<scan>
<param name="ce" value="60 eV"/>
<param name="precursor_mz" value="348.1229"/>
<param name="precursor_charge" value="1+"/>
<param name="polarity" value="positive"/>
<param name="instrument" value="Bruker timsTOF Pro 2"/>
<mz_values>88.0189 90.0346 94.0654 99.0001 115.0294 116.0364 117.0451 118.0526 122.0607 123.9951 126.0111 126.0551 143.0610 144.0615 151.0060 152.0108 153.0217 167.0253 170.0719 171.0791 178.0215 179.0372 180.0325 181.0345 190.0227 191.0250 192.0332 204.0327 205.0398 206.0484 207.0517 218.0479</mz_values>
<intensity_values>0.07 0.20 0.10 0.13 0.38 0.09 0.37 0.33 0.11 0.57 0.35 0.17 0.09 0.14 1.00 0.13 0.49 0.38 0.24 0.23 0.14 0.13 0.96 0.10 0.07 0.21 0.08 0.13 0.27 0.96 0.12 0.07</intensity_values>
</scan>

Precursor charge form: [M+H]+
Which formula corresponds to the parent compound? C16H18ClN5O2
Structural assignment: CNC(=O)C1CC(=O)N(C2CN(c3ncc(Cl)c(C)c3C#N)C2)C1
Common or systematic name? 1-[1-(5-chloro-3-cyano-4-methylpyridin-2-yl)azetidin-3-yl]-N-methyl-5-oxopyrrolidine-3-carboxamide
